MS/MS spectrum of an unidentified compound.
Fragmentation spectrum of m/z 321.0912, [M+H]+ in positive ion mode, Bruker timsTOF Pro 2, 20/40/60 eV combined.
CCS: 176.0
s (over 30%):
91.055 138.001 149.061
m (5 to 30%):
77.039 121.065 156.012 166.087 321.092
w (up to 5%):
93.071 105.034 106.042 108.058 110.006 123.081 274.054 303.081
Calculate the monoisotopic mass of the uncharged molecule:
320.0831
Precursor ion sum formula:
C15H17N2O4S+
Exercise: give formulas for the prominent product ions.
149.061 C9H9O2+; 138.001 C6H4NOS+; 91.055 C7H7+
Assign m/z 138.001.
C6H4NOS+
Loss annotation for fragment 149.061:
C6H8N2O2S
Marker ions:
105.034 = benzoyl; 77.039 = phenyl
What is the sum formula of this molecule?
C15H16N2O4S
Rings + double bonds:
9
List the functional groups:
carboxylic acid, amide, methoxy, benzene ring, thiazole
Report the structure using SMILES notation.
c1(C(=O)NCCc2nc(C(=O)O)cs2)ccc(C)c(OC)c1
State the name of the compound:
2-{2-[(3-methoxy-4-methylphenyl)formamido]ethyl}-1,3-thiazole-4-carboxylic acid
